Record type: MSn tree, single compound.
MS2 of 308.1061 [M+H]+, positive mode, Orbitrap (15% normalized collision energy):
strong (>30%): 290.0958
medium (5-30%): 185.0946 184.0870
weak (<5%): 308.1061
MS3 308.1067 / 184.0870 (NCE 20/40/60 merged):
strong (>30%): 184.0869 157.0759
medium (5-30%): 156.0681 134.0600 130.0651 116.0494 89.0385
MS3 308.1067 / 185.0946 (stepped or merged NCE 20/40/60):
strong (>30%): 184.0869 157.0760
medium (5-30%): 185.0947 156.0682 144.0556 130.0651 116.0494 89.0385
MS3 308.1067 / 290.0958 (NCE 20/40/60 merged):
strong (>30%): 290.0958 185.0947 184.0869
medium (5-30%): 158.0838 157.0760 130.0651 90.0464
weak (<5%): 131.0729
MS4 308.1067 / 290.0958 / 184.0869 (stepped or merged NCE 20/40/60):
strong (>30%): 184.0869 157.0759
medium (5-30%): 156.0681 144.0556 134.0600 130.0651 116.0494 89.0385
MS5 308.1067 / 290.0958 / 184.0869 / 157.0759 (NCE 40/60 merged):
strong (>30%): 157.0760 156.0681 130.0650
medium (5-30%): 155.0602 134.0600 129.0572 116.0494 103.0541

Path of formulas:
C14H18N3O3S+, minus C3H8O3S gives C11H10N3+
C14H18N3O3S+, minus H2O gives C14H16N3O2S+, minus C3H6O2S gives C11H10N3+, minus CHN gives C10H9N2+
So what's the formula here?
C14H17N3O3S
Proposed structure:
O=S(=O)(NCC(O)c1ccc(-n2cccn2)cc1)C1CC1
Proposed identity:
N-{2-hydroxy-2-[4-(1H-pyrazol-1-yl)phenyl]ethyl}cyclopropanesulfonamide
